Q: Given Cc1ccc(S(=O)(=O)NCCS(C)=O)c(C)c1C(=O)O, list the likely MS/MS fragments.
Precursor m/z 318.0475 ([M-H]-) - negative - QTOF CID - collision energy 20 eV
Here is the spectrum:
(91.982 | 4) [CH2NO2S-]; (169.033 | 16) [C8H9O2S-]; (169.995 | 14) [C3H8NO3S2-]; (184.044 | 19) [C8H10NO2S-]; (197.051 | 3) [C9H11NO2S-]; (210.060 | 66) [C10H12NO2S-]; (228.070 | 3) [C10H14NO3S-]; (254.050 | 5) [C11H12NO4S-]; (259.035 | 57) [C10H13NO3S2-]; (274.058 | 100) [C11H16NO3S2-]; (318.049 | 41) [C12H16NO5S2-]
